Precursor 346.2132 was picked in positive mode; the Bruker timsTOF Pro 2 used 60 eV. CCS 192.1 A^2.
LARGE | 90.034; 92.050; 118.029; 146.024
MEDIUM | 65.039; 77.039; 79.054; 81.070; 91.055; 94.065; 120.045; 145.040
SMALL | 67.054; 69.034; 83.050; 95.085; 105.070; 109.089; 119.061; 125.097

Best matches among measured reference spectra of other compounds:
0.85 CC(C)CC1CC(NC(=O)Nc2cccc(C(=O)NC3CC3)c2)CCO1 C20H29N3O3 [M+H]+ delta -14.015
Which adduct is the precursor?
[M+H]+
What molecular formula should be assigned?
C19H27N3O3
Major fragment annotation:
146.024 C8H4NO2+, 118.029 C7H4NO+, 92.050 C6H6N+, 90.034 C6H4N+, 79.054 C6H7+
Which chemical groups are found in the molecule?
amide, urea, benzene ring
Compound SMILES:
C1CC(C)(NC(=O)c2cccc(NC(=O)NC(C)C)c2)C(C2CC2)O1
Q: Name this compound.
N-(2-cyclopropyl-3-methyloxolan-3-yl)-3-{[(propan-2-yl)carbamoyl]amino}benzamide
